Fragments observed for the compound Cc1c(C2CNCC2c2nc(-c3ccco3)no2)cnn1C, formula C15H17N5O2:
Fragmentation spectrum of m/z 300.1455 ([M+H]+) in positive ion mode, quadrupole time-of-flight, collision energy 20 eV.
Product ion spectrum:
Major: 300.147 / 271.120 / 192.114 / 150.103 / 109.077. Moderate: 243.125 / 229.109 / 163.088 / 149.108 / 138.103. Minor: 188.082 / 175.088 / 164.119 / 161.095 / 135.093 / 123.092 / 122.084 / 121.077 / 96.045.
